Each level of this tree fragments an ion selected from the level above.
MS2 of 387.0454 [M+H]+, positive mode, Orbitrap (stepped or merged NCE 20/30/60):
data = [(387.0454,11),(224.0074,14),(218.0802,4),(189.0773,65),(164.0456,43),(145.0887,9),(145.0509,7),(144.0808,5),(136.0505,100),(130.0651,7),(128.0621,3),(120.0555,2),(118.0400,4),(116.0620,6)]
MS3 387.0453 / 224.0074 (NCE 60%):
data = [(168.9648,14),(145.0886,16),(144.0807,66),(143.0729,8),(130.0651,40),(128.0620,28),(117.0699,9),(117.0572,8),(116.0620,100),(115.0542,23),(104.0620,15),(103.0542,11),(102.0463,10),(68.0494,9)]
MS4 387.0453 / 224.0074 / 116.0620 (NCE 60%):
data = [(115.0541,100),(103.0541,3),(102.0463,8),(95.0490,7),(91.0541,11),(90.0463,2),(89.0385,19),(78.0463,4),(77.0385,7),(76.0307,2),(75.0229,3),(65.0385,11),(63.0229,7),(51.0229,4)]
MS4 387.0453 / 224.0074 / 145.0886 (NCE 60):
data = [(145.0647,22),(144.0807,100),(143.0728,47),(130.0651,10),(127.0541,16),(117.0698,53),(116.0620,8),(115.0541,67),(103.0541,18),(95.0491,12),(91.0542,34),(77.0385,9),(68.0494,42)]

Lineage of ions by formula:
C17H16BrN4O2+, minus C7H5N3O2 gives C10H11BrN+, minus CH3BrN gives C9H8+
C17H16BrN4O2+, minus C7H5N3O2 gives C10H11BrN+, minus Br gives C10H11N+
1. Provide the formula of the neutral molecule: C17H15BrN4O2
2. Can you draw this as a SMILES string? O=C(c1ccc2[nH]cnc2n1)N1CCOC(c2ccc(Br)cc2)C1
